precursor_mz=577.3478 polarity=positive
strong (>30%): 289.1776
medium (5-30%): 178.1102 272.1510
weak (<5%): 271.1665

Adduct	[2M+H]+
Formula	C14H20N6O
Smiles	CC(C)c1nnc2c(NC3CCC(=O)NC3C)nccn12
Instrument	Bruker timsTOF Pro 2
Collision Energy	40 eV
Ccs	239.1
